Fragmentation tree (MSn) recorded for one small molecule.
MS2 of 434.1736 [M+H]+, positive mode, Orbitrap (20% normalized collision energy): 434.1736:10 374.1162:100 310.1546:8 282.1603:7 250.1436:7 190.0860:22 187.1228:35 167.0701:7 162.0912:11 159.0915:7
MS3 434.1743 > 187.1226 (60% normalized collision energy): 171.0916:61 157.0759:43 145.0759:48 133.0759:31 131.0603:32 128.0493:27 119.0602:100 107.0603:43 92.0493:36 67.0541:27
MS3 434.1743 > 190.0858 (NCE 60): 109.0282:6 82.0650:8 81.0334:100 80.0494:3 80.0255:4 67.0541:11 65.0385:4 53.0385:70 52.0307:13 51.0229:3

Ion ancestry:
C21H28N3O5S+ -(C9H13NO5S)-> C12H15N2+
C21H28N3O5S+ -(C10H16N2O3S)-> C11H12NO2+
1. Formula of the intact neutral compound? C21H27N3O5S
2. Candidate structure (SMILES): CC(C)OCc1ccc(C(=O)N2CCC(N3c4ccccc4N(C)S3(=O)=O)CC2)o1
